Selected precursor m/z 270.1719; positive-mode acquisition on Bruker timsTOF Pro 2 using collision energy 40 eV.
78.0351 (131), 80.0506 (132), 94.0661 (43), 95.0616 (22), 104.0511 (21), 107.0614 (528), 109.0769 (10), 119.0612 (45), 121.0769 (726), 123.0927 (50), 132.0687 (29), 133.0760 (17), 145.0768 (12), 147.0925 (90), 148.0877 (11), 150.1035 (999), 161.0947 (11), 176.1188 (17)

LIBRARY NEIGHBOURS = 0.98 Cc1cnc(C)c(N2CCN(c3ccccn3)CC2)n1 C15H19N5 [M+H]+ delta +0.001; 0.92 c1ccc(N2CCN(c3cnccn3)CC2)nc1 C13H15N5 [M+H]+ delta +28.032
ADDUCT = [M+H-H2O]+
CANDIDATE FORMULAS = C12H22FN5O2 (-2.0 ppm), C15H21N5O (+2.0 ppm), C9H23F2N5O3 (-5.9 ppm), C12H25N5OS (-9.7 ppm); 10 CHNOPSFCl formulas within 10 ppm
FORMULA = C15H21N5O
FRAGMENTS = 150.1035 C8H12N3+; 121.0769 C7H9N2+; 107.0614 C6H7N2+
SMILES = CCn1cc(C2OCCC2CNc2ncc(C)cn2)cn1
